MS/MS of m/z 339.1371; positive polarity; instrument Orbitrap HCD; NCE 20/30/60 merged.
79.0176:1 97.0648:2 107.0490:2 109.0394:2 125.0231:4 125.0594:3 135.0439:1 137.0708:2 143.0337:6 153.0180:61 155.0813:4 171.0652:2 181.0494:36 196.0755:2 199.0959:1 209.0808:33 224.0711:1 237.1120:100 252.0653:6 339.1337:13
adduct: [M+H]+
candidate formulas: C16H22N2O4S (-0.6 ppm), C9H19F5N6S (-4.1 ppm), C16H25ClF2OS (+4.6 ppm); 34 CHNOPSFCl formulas within 5 ppm
formula: C16H22N2O4S
name: N-(4,5-dihydro-1,3-thiazol-2-yl)-3,4,5-triethoxybenzamide
smiles: N1=C(NC(=O)c2cc(OCC)c(OCC)c(OCC)c2)SCC1
